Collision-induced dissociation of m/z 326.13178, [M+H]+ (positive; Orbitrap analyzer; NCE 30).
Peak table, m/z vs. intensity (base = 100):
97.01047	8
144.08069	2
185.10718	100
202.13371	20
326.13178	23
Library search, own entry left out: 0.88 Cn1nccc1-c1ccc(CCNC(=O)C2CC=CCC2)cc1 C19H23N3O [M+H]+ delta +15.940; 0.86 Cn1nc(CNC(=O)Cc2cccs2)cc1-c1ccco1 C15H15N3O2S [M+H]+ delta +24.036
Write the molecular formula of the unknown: C18H19N3OS
Major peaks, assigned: 202.13371 C12H16N3+, 185.10718 C12H13N2+, 97.01047 C5H5S+
Enter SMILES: Cn1cc(-c2ccc(CCNC(=O)Cc3ccsc3)cc2)cn1
What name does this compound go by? N-{2-[4-(1-methyl-1H-pyrazol-4-yl)phenyl]ethyl}-2-(thiophen-3-yl)acetamide
